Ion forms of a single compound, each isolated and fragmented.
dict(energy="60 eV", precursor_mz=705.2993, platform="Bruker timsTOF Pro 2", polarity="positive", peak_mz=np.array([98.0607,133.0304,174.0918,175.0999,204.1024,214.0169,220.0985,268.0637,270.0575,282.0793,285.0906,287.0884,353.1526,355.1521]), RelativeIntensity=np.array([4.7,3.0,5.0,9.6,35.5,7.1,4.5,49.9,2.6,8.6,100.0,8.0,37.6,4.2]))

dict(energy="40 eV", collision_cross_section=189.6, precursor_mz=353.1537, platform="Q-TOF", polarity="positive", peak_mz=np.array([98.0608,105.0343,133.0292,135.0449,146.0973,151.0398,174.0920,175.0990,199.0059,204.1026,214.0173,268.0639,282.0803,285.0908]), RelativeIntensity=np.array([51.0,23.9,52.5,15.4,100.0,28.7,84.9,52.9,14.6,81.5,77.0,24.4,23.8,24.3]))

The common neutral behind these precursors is 352.1460 from 705.2993 as [2M+H]+; 352.1464 from 353.1537 as [M+H]+.
FORMULA: C17H24N2O4S
FRAGMENTS: from the [2M+H]+ precursor, 353.1526 C17H25N2O4S+; 285.0906 C12H17N2O4S+; 282.0793 C13H16NO4S+; 268.0637 C12H14NO4S+; 204.1024 C12H14NO2+
SMILES: COc1ccc(C(=O)N2CCCC2)cc1S(=O)(=O)NC1CCCC1
